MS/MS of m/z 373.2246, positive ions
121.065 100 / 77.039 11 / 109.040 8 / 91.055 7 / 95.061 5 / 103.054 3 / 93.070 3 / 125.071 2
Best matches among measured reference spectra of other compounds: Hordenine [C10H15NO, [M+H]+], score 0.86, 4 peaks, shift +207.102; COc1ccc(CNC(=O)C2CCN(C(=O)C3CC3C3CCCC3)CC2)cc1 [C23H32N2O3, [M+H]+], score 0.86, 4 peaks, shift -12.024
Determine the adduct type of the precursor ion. [M+H]+
Formula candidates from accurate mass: C14H30F2N4O5 (-3.0 ppm), C20H28N4O3 (+3.2 ppm), C12H33ClN8OS (-3.6 ppm), C25H28N2O (-7.6 ppm), C12H27F3N8O2 (-9.6 ppm); 48 CHNOPSFCl formulas within 10 ppm
What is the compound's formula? C20H28N4O3
Going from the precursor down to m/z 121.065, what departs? C12H20N4O2
Tentative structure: CCCOc1ccc(CNC(=O)N2CCOC(c3cnn(C)c3)C2)c(C)c1
MS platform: Bruker timsTOF Pro 2
Which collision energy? 60 eV
Collision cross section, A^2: 183.3
